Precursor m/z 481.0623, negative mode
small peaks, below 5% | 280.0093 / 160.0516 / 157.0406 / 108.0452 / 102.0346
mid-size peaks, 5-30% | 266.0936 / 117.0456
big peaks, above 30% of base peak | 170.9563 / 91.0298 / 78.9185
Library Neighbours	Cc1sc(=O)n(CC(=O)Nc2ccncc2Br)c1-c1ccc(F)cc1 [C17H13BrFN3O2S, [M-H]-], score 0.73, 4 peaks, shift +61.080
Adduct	[M-H]-
Neutral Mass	482.0702
Formula	C21H19BrN6O3
Class	Amino acids, peptides, and analogues
Smiles	NC(=O)c1nn(CC(=O)N2C(C(=O)Nc3cccc(Br)n3)CC3CC32)c2ccccc12
Name	Complement factor D-IN-1
Instrument	Orbitrap ID-X
Collision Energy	NCE 60%
